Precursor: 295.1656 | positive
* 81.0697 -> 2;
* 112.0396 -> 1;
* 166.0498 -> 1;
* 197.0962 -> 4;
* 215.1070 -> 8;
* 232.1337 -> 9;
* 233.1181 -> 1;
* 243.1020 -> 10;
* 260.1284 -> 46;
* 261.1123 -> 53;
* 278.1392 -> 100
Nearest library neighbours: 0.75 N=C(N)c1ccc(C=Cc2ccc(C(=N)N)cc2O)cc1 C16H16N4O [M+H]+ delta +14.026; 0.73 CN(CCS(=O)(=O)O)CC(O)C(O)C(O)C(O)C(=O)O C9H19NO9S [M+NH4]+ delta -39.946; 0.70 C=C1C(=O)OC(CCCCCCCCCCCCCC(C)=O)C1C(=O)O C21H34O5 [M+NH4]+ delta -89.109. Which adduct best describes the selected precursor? [M+NH4]+. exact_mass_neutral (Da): 277.1314. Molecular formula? C15H19NO4. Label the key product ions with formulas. 278.1392 C15H20NO4+, 261.1123 C15H17O4+, 260.1284 C15H18NO3+, 243.1020 C15H15O3+, 232.1337 C14H18NO2+. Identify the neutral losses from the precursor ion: H3N (ammonia from the adduct) to 278.1392. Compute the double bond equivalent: 7. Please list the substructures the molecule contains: lactone; amide; ketone. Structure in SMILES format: CC(=CC(=O)CC12C(=O)OC3(C)CCC1CC32)C(N)=O. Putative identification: Pinthunamide. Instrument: Orbitrap ID-X. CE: NCE 15.
